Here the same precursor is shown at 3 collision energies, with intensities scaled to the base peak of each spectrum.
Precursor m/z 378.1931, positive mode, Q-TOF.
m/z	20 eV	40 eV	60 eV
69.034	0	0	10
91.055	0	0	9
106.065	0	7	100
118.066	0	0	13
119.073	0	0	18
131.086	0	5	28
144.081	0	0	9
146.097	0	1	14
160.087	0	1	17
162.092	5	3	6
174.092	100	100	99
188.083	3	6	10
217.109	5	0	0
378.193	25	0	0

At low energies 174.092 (C11H12NO+) dominates the spectrum; 106.065 (C7H8N+) does so at high energies.
{"adduct": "[M+H]+", "fragments": "174.092 C11H12NO+, 160.087 C9H10N3+, 146.097 C10H12N+, 131.086 C10H11+, 119.073 C8H9N+, 118.066 C8H8N+, 106.065 C7H8N+, 69.034 C4H5O+", "formula": "C21H23N5O2", "smiles": "C1CCN(c2ccc(CNC(=O)c3cc4c(C)nn(C)c4nc3C)cc2)C1=O"}
